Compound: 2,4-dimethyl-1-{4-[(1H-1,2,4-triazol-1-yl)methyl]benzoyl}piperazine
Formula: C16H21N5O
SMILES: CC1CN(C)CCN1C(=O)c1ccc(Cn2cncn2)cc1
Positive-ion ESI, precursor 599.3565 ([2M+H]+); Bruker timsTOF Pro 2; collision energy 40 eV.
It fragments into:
  300.180 100 C16H22N5O+
  231.147 12
  186.064 15
CCS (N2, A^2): 242.4
